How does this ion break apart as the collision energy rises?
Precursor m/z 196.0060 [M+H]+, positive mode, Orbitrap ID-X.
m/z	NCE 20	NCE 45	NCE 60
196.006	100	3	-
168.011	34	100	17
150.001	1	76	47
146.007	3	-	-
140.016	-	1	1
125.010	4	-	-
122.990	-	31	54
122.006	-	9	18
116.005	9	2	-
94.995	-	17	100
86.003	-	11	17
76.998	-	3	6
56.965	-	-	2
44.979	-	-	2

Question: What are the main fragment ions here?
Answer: 168.011 C7H6NO2S+, 150.001 C7H4NOS+, 122.006 C6H4NS+
Question: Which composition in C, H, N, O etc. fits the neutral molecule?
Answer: C8H5NO3S
Question: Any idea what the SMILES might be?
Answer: O=C(O)c1cc2ccsc2c(=O)[nH]1
